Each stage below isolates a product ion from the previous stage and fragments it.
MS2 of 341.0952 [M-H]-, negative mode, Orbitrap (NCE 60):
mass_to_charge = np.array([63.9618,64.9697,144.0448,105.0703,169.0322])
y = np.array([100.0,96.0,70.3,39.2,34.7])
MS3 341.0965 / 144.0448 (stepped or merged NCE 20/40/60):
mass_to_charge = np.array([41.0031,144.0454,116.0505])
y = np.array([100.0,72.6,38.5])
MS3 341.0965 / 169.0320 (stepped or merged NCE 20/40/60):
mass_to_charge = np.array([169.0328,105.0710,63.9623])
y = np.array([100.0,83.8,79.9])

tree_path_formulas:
C18H17N2O3S-, minus C9H11NO2S gives C9H6NO-
C18H17N2O3S-, minus C10H8N2O gives C8H9O2S-
Question: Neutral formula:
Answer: C18H18N2O3S
Question: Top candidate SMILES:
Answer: c1ccoc1-c1ccc(CNS(=O)(=O)c2cc(C)ccc2C)cn1
